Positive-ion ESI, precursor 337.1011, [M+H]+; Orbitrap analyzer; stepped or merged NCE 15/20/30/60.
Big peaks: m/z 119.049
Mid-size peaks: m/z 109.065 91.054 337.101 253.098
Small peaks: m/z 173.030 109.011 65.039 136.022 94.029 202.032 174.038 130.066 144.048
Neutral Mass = 336.0932
Formula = C19H16N2O2S
Rdbe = 13
Smiles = Cc1cccc(C(=O)N2N=C(c3ccco3)CC2c2cccs2)c1
